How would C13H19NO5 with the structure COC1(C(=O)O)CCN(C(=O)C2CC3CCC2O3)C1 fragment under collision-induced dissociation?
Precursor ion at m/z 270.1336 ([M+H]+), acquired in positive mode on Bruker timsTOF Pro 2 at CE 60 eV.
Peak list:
# major (30-100%)
77.039,79.055
# moderate (5-30%)
68.051,70.066,71.051,81.034,86.060,100.076
# minor (0-5%)
67.052,97.030,100.039
Ion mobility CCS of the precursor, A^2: 158.8
